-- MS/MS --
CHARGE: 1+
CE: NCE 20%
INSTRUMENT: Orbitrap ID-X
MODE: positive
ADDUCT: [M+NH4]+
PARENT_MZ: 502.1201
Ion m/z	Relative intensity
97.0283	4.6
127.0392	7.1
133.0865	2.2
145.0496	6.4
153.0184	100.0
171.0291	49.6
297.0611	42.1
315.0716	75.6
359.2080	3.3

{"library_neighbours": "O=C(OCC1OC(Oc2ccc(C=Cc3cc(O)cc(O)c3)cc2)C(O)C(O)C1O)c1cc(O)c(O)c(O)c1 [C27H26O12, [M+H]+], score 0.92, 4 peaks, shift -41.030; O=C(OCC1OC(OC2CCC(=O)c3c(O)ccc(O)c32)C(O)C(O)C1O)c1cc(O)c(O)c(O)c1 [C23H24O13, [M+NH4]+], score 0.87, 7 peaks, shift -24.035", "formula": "C20H20O14", "smiles": "O=C(OCC1OC(OC(=O)c2cc(O)c(O)c(O)c2)C(O)C(O)C1O)c1cc(O)c(O)c(O)c1", "reported_from": "Phyllanthus emblica, Terminalia chebula, Vachellia tortilis and 5 more"}
